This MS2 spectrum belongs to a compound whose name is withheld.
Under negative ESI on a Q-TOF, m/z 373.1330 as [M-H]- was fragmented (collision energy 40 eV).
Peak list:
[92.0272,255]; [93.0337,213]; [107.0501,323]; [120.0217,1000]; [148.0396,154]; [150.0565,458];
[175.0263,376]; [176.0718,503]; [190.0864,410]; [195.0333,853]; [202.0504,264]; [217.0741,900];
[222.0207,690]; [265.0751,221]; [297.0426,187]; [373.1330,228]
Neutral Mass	374.1397
Precursor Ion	C20H22ClN2O3-
Formula	C20H23ClN2O3
Rdbe	10
Groups	amide; methoxy; benzene ring; aryl chloride
Smiles	COc1ccc(C(=O)NC(C(=O)NCc2cccc(Cl)c2)C(C)C)cc1
